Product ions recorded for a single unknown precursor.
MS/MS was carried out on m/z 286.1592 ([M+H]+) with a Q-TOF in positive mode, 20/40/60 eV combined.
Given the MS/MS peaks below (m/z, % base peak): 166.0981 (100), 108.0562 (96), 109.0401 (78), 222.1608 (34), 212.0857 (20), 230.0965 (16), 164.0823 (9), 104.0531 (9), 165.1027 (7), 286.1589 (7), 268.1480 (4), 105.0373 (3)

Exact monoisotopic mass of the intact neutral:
285.1511
Give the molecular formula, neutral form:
C13H23N3O2S
RDBE:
4
Identify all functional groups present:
amide; pyrazole
SMILES:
C(=O)(NC(C)CS(C)=O)c1cc(C)n(C(C)(C)C)n1
State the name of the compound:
1-tert-butyl-N-(1-methanesulfinylpropan-2-yl)-5-methyl-1H-pyrazole-3-carboxamide
